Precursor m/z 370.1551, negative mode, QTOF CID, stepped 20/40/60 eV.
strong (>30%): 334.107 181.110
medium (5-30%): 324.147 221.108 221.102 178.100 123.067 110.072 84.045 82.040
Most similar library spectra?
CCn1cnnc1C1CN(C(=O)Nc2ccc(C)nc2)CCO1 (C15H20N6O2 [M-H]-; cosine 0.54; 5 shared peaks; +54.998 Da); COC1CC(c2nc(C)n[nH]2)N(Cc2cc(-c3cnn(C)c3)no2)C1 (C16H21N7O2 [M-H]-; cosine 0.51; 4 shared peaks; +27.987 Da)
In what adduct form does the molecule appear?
[M+HCOO]-
Possible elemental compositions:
C14H23N5O2S (-1.1 ppm), C9H24ClN9S (+1.6 ppm), C12H17F2N9 (-1.8 ppm), C11H21F2N5O4 (+2.3 ppm), C9H21ClFN9O (+8.4 ppm); 30 CHNOPSFCl formulas within 10 ppm
Provide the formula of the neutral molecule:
C14H23N5O2S
Annotated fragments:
324.147 C14H22N5O2S-, 181.110 C8H13N4O-, 123.067 C5H7N4-, 110.072 C5H8N3-, 82.040 C3H4N3-
Structural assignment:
O=C(NCC1CCCS1)N1CCOC(c2nncn2CC)C1
